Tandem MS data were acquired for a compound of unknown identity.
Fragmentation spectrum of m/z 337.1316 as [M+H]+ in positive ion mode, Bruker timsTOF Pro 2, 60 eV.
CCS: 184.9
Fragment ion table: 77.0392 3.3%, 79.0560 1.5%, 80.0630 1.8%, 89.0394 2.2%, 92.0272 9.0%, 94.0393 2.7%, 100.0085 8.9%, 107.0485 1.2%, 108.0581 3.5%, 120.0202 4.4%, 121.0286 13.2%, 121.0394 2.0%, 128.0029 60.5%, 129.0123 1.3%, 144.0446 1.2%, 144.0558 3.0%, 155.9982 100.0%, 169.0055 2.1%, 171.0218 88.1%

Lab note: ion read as [M+H]+, so M = 337.1316 - 1.0073 = 336.1243 Da.
Exam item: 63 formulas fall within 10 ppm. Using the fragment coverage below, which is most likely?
C17H21ClN2O3 +0.8 ppm, 100%
C9H21N8O2PS -0.8 ppm, 100%
C16H21N2O4P +1.3 ppm, 100%
C15H17FN4O4 +2.8 ppm, 100%
C11H16N10OS +4.2 ppm, 100%
Peak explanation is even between C17H21ClN2O3 and C16H21N2O4P. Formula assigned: C17H21ClN2O3 (+0.8 ppm, RDBE 8).
Fragment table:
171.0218 C8H8ClO2+, loss of C9H14N2O
155.9982 C7H5ClO2+, loss of C10H17N2O
128.0029 C6H5ClO+, loss of C11H17N2O2
121.0286 C7H5O2+, loss of C10H17ClN2O
77.0392 C6H5+, loss of C11H17ClN2O3; phenyl
Fragment-to-structure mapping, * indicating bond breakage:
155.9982 *Oc1c(Cl)cc(*)cc1OC
Best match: N-[(3-chloro-4-ethoxy-5-methoxyphenyl)methyl]-1-cyanocyclopentane-1-carboxamide (C17H21ClN2O3), SMILES CCOc1c(Cl)cc(CNC(=O)C2(C#N)CCCC2)cc1OC
